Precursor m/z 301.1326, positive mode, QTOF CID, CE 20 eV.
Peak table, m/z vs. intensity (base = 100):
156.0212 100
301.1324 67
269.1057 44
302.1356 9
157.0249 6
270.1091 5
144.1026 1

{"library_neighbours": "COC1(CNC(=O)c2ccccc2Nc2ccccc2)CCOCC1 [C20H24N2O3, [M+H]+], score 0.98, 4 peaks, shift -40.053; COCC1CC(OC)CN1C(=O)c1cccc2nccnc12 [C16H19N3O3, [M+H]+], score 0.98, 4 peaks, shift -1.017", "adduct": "[M+H]+", "formula": "C14H21ClN2O3", "precursor_ion": "C14H22ClN2O3+", "rdbe": "5", "groups": "alcohol, methoxy, tertiary amine, pyridine, piperidine, aryl chloride", "smiles": "COc1ncc(CN2CCCC(CO)(OC)C2)cc1Cl"}
